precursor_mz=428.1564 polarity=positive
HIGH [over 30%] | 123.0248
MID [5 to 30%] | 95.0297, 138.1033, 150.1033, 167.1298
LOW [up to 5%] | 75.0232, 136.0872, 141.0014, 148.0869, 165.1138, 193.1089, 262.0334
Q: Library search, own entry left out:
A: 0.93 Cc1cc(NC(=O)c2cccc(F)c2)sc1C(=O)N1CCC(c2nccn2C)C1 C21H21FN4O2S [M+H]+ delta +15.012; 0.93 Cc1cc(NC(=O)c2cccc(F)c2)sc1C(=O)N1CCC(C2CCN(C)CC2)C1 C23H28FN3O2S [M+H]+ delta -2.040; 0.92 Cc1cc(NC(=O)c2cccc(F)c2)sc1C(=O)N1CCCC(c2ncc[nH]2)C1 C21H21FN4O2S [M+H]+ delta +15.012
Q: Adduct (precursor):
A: [M+H]+
Q: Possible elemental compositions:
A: C13H27F2NO12 (-2.4 ppm), C21H22FN5O2S (+3.0 ppm), C18H24Cl2FN7 (+8.7 ppm); 177 CHNOPSFCl formulas within 10 ppm
Q: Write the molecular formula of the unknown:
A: C21H22FN5O2S
Q: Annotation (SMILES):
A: Cc1nc(C2CCCN(C(=O)c3sc(NC(=O)c4cccc(F)c4)cc3C)C2)n[nH]1
Q: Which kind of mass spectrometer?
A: Bruker timsTOF Pro 2
Q: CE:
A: 60 eV
Q: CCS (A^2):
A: 207.8
